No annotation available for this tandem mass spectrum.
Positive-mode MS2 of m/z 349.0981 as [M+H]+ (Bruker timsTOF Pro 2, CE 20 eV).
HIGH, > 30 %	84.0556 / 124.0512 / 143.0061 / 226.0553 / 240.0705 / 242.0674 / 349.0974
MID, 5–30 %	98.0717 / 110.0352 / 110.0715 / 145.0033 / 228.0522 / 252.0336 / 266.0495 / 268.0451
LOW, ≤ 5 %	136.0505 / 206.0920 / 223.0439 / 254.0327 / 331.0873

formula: C15H14ClFN6O
smiles: Cn1cc(NC(=O)Nc2ccnn2Cc2ccc(Cl)c(F)c2)cn1
